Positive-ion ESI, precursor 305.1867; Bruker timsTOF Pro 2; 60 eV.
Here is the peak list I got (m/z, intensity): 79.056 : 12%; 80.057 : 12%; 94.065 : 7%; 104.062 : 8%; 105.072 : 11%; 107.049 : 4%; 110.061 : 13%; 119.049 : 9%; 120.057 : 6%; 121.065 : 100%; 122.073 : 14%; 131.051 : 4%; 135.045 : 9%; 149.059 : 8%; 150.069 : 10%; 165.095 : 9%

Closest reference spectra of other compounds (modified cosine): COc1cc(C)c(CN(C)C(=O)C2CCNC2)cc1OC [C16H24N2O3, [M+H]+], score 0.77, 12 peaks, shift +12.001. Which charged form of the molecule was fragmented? [M+H]+. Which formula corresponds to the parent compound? C17H24N2O3. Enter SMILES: COc1cc(C)c(CN(C)Cc2c(C)noc2C)cc1OC. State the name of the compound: [(4,5-dimethoxy-2-methylphenyl)methyl][(3,5-dimethyl-1,2-oxazol-4-yl)methyl]methylamine.
